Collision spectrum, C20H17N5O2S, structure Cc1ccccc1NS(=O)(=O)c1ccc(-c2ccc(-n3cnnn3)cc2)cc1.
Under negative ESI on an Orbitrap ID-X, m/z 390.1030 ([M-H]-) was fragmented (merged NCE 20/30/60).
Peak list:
m/z I(rel)
63.9619 114
106.0656 173
193.0757 559
208.0632 111
209.0707 316
257.0372 826
296.1181 100
297.1254 22
298.1329 363
335.0840 38
362.0946 1000
390.1006 158
